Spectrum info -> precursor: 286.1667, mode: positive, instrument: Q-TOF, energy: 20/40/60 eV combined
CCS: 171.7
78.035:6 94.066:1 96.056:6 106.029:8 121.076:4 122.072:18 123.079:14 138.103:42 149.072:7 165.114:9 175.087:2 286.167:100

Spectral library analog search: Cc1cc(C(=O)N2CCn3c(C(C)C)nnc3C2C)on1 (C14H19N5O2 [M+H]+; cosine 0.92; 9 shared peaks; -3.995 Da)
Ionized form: [M+H]+
Which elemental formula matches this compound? C15H19N5O
Formula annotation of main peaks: 165.114 C8H13N4+; 149.072 C8H9N2O+; 138.103 C7H12N3+; 122.072 C6H8N3+; 106.029 C6H4NO+
Any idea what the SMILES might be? CC(C)c1nnc2n1CCN(C(=O)c1ccncc1)C2C
